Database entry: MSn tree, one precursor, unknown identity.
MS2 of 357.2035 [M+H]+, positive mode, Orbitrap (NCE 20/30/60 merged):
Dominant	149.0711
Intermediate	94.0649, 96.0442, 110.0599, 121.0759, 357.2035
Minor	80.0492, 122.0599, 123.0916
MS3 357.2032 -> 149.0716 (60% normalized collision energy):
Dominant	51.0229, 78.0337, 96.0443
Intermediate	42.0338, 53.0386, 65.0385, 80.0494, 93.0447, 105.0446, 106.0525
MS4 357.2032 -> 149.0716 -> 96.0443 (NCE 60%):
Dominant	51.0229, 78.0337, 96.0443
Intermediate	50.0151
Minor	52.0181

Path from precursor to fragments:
C18H25N6O2+ -(C10H16N4O)-> C8H9N2O+ -(C3H3N)-> C5H6NO+
Formula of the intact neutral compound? C18H24N6O2
Give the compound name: N-{[(2R,5S)-5-(3-cyclopropyl-1H-1,2,4-triazol-5-yl)oxolan-2-yl]methyl}-2-(dimethylamino)pyridine-3-carboxamide
Q: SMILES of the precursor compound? O1C(CNC(=O)c2cccnc2N(C)C)CCC1c1nc(C2CC2)n[nH]1
